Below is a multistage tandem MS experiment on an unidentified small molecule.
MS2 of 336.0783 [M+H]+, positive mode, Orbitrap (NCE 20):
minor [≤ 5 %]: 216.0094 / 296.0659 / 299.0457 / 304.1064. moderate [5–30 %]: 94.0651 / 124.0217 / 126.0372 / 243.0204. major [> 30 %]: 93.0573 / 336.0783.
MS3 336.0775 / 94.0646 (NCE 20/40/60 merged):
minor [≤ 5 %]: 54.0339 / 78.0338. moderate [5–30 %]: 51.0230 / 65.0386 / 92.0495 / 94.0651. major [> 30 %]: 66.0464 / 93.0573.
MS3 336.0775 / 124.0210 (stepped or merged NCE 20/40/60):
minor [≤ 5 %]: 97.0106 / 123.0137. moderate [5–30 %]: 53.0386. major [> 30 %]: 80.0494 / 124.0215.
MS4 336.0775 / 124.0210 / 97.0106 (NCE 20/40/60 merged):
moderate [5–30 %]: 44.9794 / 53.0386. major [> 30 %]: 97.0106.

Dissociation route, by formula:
C16H13F3N3S+, minus C10H5F3N2S gives C6H8N+
C16H13F3N3S+, minus C10H7F3N2 gives C6H6NS+, minus CHN gives C5H5S+
1. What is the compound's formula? C16H12F3N3S
2. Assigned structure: N#CC(=C(N)Sc1ccc(N)cc1)c1ccccc1C(F)(F)F
3. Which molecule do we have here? Benzeneacetonitrile, .alpha.-[amino[(4-aminophenyl)thio]methylene]-2-(trifluoromethyl)-
